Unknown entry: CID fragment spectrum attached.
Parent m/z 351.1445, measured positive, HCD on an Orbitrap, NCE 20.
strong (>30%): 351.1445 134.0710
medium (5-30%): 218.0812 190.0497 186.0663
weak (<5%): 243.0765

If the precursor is [M+H]+, then M = 351.1445 - 1.0073 = 350.1372 Da.
Within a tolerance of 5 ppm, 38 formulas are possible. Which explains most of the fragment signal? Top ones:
C19H18N4O3 -1.9 ppm, 100%
C10H20FN8O3P -2.2 ppm, 100%
C11H20ClFN8O2 -2.7 ppm, 100%
C12H18N10OS -3.9 ppm, 100%
C12H24ClN6O2P -4.2 ppm, 100%
Equal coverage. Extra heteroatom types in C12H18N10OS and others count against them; C19H18N4O3 stands (-1.9 ppm, RDBE 13).
Going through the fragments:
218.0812 C12H12NO3+, loss of C7H7N3
190.0497 C10H8NO3+, loss of C9H11N3
186.0663 C10H8N3O+, loss of C9H11NO2
134.0710 C7H8N3+, loss of C12H11NO3
Parts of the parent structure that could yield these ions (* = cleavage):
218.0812 *C(=O)CC(*)C(=O)Nc1ccccc1OCC
186.0663 *C1CC(=O)n2c(nc3ccccc32)N1
134.0710 *Nc1nc2ccccc2n1*
Annotation: CCOc1ccccc1NC(=O)C1CC(=O)n2c(nc3ccccc32)N1, C19H18N4O3
Stereo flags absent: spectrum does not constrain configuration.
